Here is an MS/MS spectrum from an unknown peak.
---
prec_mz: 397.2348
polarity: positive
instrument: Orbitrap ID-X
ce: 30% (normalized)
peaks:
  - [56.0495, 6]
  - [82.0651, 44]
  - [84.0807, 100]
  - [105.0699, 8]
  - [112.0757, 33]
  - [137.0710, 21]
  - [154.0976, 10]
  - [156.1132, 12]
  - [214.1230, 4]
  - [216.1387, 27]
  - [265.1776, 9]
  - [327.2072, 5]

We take [M+H]+, so the intact neutral weighs 397.2348 - 1.0073 = 396.2275 Da.
Mass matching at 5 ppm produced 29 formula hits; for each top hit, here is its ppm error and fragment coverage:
C12H30FN10O2P +0.1 ppm, 97%
C21H28N6O2 +0.4 ppm, 100%
C18H29FN6O3 -2.5 ppm, 100%
C19H33N4O3P -3.8 ppm, 100%
C20H33ClN4O2 -4.2 ppm, 97%
Result: C21H28N6O2 (+0.4 ppm, RDBE 11). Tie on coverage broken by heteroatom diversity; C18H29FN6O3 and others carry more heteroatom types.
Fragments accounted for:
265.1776 C12H21N6O+, loss of C9H8O
216.1387 C14H18NO+, loss of C7H11N5O
137.0710 C7H9N2O+, loss of C14H20N4O
112.0757 C6H10NO+, loss of C15H19N5O
105.0699 C8H9+, loss of C13H20N6O2
84.0807 C5H10N+, loss of C16H19N5O2; tetrahydropyridinium (piperidine type)
82.0651 C5H8N+, loss of C16H21N5O2
Substructure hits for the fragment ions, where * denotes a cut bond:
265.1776 *N1CCC(NC(=O)C2CCc3nnnn3CC2)CC1
216.1387 *C1CCN(C(=O)CCc2ccccc2)CC1
137.0710 *CC(=O)N1CCC(N*)CC1
112.0757 *C(=O)N1CCC(*)CC1
With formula C21H28N6O2, the structure that explains the spectrum is O=C(NC1CCN(C(=O)CCc2ccccc2)CC1)C1CCc2nnnn2CC1.
